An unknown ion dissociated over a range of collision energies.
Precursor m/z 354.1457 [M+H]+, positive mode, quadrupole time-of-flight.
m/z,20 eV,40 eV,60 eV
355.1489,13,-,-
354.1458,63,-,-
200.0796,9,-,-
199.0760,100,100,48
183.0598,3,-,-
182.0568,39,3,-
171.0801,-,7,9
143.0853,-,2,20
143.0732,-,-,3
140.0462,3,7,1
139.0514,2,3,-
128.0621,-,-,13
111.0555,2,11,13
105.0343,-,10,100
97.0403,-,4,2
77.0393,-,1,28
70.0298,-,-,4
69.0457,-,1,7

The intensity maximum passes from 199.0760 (C13H11O2+) at low energy to 105.0343 (C7H5O+) at high energy.
FRAGMENTS	199.0760 C13H11O2+, 182.0568 C7H8N3O3+, 143.0853 C11H11+, 128.0621 C10H8+, 111.0555 C5H7N2O+, 105.0343 C7H5O+, 77.0393 C6H5+
FORMULA	C19H19N3O4
SMILES	Cc1oc(-c2ccccc2)c(C(=O)N2CCN3C(=O)NC(=O)C3C2)c1C
NAME	7-(4,5-dimethyl-2-phenylfuran-3-carbonyl)-octahydroimidazo[1,5-a]pyrazine-1,3-dione
